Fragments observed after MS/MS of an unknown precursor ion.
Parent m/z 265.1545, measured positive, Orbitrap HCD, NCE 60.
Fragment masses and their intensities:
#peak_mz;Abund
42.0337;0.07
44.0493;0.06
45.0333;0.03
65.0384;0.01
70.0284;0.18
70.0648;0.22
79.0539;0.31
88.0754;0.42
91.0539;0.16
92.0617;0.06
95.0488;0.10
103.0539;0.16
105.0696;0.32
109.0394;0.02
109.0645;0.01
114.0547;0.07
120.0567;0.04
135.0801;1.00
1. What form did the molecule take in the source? [M+H]+
2. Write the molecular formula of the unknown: C14H20N2O3
3. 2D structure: COc1cc(C)cc(CNC(=O)N2CCOCC2)c1
